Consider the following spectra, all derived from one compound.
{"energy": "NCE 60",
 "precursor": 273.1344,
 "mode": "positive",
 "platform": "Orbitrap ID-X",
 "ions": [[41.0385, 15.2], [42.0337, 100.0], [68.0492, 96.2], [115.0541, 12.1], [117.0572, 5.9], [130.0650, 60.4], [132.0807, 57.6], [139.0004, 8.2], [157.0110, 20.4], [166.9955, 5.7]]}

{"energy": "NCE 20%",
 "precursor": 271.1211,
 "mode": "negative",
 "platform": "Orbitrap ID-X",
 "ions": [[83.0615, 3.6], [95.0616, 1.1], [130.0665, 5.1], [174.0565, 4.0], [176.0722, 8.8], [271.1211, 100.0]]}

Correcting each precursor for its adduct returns 272.1271 from 273.1344 as [M+H]+; 272.1284 from 271.1211 as [M-H]-.
1. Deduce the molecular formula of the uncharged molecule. C14H16N4O2
2. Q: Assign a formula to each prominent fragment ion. from the [M+H]+ precursor, 132.0807 C9H10N+; 130.0650 C9H8N+; 115.0541 C9H7+; 68.0492 C4H6N+; 42.0337 C2H4N+
3. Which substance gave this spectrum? 2-[(1-methyl-1H-1,2,3-triazol-4-yl)methyl]-1,2,3,4-tetrahydroisoquinoline-3-carboxylic acid
4. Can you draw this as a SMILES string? c1c(CN2Cc3ccccc3CC2C(=O)O)nnn1C
